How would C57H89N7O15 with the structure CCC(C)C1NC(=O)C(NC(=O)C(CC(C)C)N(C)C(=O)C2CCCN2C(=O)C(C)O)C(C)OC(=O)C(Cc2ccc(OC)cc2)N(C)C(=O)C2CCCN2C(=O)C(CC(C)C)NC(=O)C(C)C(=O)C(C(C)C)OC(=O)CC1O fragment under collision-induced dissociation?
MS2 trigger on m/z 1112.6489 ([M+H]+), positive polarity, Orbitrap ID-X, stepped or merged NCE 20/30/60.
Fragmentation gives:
abundant (>30%): 70.0649 142.0861 170.0810 297.1808 | less abundant (5-30%): 135.0800 138.1276 164.1068 192.1018 210.1122 220.0967 307.1654 375.2271
